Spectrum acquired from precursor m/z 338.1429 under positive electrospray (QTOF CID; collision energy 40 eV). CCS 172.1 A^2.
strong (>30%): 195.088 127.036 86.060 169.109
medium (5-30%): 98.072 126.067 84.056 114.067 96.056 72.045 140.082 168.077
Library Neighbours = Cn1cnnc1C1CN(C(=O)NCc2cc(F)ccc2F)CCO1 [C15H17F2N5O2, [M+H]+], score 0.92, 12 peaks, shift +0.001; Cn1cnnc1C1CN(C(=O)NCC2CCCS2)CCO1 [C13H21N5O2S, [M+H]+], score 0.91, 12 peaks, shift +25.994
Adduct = [M+H]+
Candidate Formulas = C15H17F2N5O2 (+1.8 ppm), C15H25F2NOS2 (+3.1 ppm), C7H22ClF2N9S (-5.7 ppm), C8H22F3N7S2 (+7.7 ppm); 50 CHNOPSFCl formulas within 10 ppm
Formula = C15H17F2N5O2
Fragments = 195.088 C8H11N4O2+; 169.109 C7H13N4O+; 127.036 C7H5F2+; 98.072 C4H8N3+; 86.060 C4H8NO+
Groups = urea, benzene ring, morpholine, aryl fluoride
Smiles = Cn1cnnc1C1CN(C(=O)NCc2ccc(F)c(F)c2)CCO1
